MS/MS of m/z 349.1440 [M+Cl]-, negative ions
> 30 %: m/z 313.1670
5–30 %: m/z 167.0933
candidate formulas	C17H22N4O2 (+1.0 ppm), C12H23ClN8 (+3.8 ppm), C16H27ClN2O2 (-4.8 ppm); 14 CHNOPSFCl formulas within 5 ppm
formula	C17H22N4O2
precursor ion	C17H22ClN4O2-
groups	amide, benzene ring
smiles	C1OCC(c2n[nH]c(C)n2)C1NC(=O)Cc1ccc(C)c(C)c1
instrument	Orbitrap ID-X
collision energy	20% (normalized)
